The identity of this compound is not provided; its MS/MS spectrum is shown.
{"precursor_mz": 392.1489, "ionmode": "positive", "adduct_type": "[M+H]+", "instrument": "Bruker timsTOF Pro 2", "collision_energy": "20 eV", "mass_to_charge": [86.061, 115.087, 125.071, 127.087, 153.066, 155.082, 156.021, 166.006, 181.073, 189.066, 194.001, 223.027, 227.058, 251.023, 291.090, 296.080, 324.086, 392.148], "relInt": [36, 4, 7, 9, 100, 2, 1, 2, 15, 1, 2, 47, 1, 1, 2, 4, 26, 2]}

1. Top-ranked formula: C18H22ClN5O3
2. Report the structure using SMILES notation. CN(C)C(=O)Cn1cc(C(=O)Nc2cc(Cl)ccc2OCC2CCC2)nn1
